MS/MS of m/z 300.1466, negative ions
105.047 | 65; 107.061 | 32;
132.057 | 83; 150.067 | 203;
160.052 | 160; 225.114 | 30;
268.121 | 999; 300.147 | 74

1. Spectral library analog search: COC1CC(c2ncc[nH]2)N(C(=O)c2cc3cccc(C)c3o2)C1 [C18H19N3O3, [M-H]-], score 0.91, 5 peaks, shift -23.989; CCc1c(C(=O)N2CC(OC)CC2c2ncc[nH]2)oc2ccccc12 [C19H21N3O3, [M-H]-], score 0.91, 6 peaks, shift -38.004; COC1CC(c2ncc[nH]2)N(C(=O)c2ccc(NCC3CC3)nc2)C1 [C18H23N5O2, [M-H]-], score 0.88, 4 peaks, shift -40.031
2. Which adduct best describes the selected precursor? [M-H]-
3. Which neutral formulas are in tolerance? C15H19N5O2 (0.0 ppm), C11H24FNO7 (+0.7 ppm), C8H24N5O5P (+7.9 ppm); 23 CHNOPSFCl formulas within 10 ppm
4. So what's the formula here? C15H19N5O2
5. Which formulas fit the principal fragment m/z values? 268.121 C14H14N5O-; 160.052 C8H6N3O-; 150.067 C7H8N3O-
6. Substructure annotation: amide, methoxy, pyrrolidine, imidazole, pyrimidine
7. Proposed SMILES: [nH]1ccnc1C1CC(OC)CN1C(=O)c1cnc(C)nc1C
8. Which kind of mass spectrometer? Bruker timsTOF Pro 2
9. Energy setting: 20 eV
10. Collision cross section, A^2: 169.8
